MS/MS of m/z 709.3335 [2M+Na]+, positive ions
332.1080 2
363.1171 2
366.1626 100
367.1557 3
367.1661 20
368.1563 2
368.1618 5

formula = C19H25N3OS
precursor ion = C38H50N6NaO2S2+
smiles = CC(NC(=O)C1CCC(n2cccc2)CC1)c1csc(C2CC2)n1
instrument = Bruker timsTOF Pro 2
collision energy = 40 eV
ccs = 256.5
